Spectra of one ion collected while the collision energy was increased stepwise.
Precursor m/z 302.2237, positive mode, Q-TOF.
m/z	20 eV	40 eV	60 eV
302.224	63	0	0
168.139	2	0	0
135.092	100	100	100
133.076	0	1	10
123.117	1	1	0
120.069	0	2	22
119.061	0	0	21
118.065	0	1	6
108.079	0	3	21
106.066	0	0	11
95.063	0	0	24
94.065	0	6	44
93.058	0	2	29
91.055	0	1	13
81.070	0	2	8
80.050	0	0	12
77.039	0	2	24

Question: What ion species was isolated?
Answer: [M+H]+
Question: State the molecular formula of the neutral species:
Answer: C18H27N3O
Question: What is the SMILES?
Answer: CC(C)=CC1C(C(=O)NC2CCCc3c2cnn3C)C1(C)C
